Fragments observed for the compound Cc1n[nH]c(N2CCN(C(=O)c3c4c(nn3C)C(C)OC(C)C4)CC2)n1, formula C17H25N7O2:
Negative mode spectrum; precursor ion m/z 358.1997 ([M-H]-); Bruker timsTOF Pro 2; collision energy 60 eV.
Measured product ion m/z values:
123.0676, 100
123.0308, 6
121.0777, 2
97.0510, 11
82.0405, 4
67.0289, 3
Ion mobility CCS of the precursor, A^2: 198.6
